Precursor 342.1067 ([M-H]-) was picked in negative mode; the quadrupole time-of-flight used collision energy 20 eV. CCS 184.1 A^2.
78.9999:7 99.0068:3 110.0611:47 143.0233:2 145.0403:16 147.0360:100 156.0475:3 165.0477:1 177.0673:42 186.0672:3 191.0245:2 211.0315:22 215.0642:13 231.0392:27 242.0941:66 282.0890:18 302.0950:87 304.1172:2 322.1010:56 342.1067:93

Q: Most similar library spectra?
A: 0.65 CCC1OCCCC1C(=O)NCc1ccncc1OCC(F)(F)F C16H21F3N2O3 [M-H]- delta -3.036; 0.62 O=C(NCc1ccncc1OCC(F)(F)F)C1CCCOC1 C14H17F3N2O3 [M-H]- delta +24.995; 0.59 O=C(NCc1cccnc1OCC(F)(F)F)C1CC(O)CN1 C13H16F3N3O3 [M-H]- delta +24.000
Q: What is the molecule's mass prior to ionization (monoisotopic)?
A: 343.1144
Q: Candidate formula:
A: C15H16F3N3O3
Q: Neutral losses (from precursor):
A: FH (hydrogen fluoride) to 322.1010
Q: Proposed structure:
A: CCc1nc(C)c(C(=O)NCc2cccnc2OCC(F)(F)F)o1
